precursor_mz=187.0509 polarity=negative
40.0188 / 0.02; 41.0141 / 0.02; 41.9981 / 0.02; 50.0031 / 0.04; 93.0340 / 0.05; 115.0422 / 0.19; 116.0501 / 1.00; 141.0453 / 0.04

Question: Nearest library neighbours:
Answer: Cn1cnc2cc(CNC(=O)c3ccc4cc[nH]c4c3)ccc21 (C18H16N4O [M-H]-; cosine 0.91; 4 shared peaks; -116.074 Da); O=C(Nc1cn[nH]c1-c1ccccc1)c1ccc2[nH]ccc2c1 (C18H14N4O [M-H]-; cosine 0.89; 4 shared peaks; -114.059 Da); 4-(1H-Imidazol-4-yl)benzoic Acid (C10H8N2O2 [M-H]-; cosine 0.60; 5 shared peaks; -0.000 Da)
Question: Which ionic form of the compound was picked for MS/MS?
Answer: [M-H]-
Question: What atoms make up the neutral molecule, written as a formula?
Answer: C10H8N2O2
Question: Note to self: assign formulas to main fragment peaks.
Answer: 141.0453 C9H5N2-; 93.0340 C6H5O-; 50.0031 C3N-
Question: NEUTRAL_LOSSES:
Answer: CH2O2 (formic acid (or H2O + CO)) to 141.0453
Question: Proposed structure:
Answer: c1ccc(C(=O)O)c(-c2cn[nH]c2)c1
Question: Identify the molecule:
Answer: 2-(1H-pyrazol-4-yl)benzoic acid
Question: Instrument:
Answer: Orbitrap ID-X
Question: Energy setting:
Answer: NCE 60
